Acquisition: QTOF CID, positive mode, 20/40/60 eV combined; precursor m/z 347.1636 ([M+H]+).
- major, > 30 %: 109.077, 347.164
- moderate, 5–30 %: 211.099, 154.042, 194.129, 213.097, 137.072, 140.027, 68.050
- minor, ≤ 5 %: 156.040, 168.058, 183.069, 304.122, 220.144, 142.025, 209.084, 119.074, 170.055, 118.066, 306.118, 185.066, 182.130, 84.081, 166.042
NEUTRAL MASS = 346.1560
FORMULA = C18H23ClN4O
SMILES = Cc1n[nH]c(C)c1CC(=O)N1CCCN(c2ccccc2Cl)CC1
